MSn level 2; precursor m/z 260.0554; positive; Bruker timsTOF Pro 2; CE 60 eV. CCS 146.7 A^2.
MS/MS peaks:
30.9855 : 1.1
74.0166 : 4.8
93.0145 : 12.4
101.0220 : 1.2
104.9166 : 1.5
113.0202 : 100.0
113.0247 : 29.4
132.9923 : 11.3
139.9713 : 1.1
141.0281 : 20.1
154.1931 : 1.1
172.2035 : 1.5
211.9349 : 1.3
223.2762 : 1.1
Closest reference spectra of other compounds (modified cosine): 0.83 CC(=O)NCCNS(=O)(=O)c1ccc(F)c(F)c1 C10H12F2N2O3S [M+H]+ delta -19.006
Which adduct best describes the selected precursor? [M+H-NH3]+
Q: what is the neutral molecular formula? C11H14F2N2O2S
Product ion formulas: 132.9923 C5H3F2S+, 113.0202 C6H3F2+
SMILES: NC1CCCN(S(=O)(=O)c2ccc(F)c(F)c2)C1
Compound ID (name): 1-(3,4-difluorobenzenesulfonyl)piperidin-3-amine
